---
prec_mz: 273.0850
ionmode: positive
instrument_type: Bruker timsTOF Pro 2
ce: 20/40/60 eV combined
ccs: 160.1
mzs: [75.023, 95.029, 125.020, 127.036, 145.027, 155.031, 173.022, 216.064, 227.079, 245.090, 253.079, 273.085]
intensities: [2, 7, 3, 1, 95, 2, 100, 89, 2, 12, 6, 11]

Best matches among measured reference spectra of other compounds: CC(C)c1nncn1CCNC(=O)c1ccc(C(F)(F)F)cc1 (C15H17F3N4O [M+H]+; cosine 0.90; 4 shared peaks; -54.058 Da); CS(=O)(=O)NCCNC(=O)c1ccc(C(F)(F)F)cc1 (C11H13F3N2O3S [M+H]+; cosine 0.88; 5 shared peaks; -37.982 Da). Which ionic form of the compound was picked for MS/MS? [M+H]+. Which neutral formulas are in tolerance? C12H11F3N2O2 (+1.7 ppm), C9H21ClN2OS2 (-2.4 ppm), C12H14F2N2OS (-6.5 ppm), C6H14ClFN6O3 (-8.3 ppm); 31 CHNOPSFCl formulas within 10 ppm. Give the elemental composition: C12H11F3N2O2. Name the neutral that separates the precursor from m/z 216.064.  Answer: C2H3NO. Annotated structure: O=C1CN(C(=O)c2cccc(C(F)(F)F)c2)CCN1.
